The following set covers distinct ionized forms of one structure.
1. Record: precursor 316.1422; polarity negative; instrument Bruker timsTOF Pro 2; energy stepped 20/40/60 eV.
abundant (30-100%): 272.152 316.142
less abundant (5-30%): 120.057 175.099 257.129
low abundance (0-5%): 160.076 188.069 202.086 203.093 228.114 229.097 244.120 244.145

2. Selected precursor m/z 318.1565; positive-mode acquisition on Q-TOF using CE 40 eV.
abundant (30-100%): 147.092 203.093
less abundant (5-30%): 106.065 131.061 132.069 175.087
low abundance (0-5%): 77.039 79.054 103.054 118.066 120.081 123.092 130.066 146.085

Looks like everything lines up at 317.1495 from 316.1422 as [M-H]-, 317.1492 from 318.1565 as [M+H]+ neutral.
{"formula": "C15H19N5O3", "fragments": "from the [M+H]+ precursor, 203.093 C10H11N4O+", "smiles": "Cc1nn(C)c(C)c1-c1cc(C(=O)N2CCCC2C(=O)O)[nH]n1", "name": "(2R)-1-{1',3',5'-trimethyl-1H,1'H-[3,4'-bipyrazole]-5-carbonyl}pyrrolidine-2-carboxylic acid"}
